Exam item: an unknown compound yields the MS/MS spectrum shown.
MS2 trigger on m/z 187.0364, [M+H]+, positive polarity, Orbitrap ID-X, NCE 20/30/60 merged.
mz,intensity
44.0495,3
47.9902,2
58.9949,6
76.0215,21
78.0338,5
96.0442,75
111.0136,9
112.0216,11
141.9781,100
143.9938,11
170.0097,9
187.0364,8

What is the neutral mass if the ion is [M+H]+? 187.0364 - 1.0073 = 186.0291 Da.
Mass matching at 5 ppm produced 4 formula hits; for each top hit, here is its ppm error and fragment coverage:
C9H5F3O -0.7 ppm, 0%
C5H11ClO5 -2.0 ppm, 0%
C4H11FN2OS2 -3.0 ppm, 12%
C7H10N2S2 +3.1 ppm, 70%
Alternative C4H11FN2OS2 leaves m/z 141.9781 unexplained; C7H10N2S2 annotates it as C5H4NS2+.
Consensus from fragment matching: C7H10N2S2 (+3.1 ppm error, RDBE 4).
Peak-by-peak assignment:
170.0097 C7H8NS2+, loss of ammonia (H3N)
143.9938 C5H6NS2+, loss of C2H5N
141.9781 C5H4NS2+, loss of C2H7N
112.0216 C5H6NS+, loss of C2H5NS
111.0136 C5H5NS+, loss of C2H6NS
78.0338 C5H4N+, loss of C2H7NS2
76.0215 C2H6NS+, loss of C5H5NS
58.9949 C2H3S+, loss of C5H8N2S
Identification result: 2-(pyridin-2-yldisulfanyl)ethanamine (C7H10N2S2) with SMILES NCCSSc1ccccn1.
